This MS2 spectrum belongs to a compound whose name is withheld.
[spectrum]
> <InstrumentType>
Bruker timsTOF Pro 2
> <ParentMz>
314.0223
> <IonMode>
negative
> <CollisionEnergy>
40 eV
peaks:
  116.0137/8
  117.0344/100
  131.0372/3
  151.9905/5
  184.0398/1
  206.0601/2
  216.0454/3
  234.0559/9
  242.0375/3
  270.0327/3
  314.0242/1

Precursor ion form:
[M-H]-
Proposed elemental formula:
C16H10ClNO4
Which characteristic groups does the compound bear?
carboxylic acid; amide; benzene ring; furan; aryl chloride
Molecular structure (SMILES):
O=C(O)c1ccc(NC(=O)c2coc3ccccc23)cc1Cl
Can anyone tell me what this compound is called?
4-(1-benzofuran-3-amido)-2-chlorobenzoic acid
